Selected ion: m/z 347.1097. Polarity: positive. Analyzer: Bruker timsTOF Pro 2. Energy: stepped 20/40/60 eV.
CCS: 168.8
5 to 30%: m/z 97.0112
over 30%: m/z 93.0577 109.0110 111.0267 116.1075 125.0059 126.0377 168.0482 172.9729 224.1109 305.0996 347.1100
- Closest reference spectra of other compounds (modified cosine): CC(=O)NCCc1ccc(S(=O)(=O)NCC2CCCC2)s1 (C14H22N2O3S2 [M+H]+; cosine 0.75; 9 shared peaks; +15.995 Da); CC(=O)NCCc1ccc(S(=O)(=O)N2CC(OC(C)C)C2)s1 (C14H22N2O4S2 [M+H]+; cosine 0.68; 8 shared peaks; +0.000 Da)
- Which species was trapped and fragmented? [M+H]+
- exact_mass_neutral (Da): 346.1021
- Identify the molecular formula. C14H22N2O4S2
- Precursor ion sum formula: C14H23N2O4S2+
- Detected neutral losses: C2H2O (ketene) to 305.0996
- Predicted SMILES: CC(=O)NCCc1ccc(S(=O)(=O)N2CC(C)C(CO)C2)s1
